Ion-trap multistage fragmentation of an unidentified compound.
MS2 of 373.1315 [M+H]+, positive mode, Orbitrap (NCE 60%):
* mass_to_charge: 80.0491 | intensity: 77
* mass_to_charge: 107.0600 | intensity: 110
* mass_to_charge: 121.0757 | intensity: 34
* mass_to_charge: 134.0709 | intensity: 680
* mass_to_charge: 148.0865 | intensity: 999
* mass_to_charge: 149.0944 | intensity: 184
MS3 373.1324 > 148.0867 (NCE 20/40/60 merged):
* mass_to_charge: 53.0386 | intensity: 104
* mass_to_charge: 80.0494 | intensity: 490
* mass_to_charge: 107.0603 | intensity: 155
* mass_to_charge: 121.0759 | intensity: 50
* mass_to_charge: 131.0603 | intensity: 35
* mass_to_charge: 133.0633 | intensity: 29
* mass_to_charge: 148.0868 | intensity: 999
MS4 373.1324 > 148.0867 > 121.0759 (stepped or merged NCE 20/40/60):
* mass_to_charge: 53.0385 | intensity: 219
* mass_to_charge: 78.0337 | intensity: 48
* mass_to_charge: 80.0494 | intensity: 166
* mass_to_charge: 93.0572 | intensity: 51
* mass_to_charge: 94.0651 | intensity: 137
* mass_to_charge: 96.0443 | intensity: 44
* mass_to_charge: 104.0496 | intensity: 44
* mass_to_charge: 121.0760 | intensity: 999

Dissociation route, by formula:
C18H21N4O3S+ -(C10H11NO3S)-> C8H10N3+ -(CHN)-> C7H9N2+
Formula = C18H20N4O3S
Smiles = Cc1ncc(NS(=O)(=O)c2ccc3c(c2)CCCC(=O)N3)c(C2CC2)n1
